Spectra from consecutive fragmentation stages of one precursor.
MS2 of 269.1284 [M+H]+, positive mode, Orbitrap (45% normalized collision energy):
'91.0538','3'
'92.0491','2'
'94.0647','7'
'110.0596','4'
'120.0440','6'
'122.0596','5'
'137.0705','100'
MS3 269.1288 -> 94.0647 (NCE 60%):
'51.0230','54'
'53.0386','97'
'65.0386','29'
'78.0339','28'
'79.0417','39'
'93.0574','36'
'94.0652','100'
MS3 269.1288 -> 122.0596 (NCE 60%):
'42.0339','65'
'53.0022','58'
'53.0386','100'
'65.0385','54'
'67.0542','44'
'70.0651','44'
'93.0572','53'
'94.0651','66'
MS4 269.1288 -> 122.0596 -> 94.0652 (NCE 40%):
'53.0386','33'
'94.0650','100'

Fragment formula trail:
C16H17N2O2+ -(C10H9NO2)-> C6H8N+
C16H17N2O2+ -(C9H9NO)-> C7H8NO+ -(CO)-> C6H8N+
Top-ranked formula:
C16H16N2O2
Structure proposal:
Cc1ccc(C(=O)NC2c3ccccc3CC2O)cn1
